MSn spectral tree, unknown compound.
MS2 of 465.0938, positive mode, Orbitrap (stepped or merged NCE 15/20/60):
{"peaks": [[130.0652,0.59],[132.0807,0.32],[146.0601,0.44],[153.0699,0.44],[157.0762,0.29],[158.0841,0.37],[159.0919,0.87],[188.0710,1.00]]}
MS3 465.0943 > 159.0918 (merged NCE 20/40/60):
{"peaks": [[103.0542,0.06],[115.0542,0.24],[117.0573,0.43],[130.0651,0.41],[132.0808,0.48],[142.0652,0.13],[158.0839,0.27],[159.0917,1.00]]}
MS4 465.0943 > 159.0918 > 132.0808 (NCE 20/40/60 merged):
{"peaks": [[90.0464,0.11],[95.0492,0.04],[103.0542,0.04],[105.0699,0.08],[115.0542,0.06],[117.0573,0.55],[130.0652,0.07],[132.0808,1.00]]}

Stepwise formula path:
C24H21N2O4S2+ -(C14H10O4S2)-> C10H11N2+ -(CHN)-> C9H10N+
adduct: [M+H]+
formula: C24H20N2O4S2
smiles: Cc1ccc(C#Cc2ccc(S(=O)(=O)NC(Cc3c[nH]c4ccccc34)C(=O)O)s2)cc1
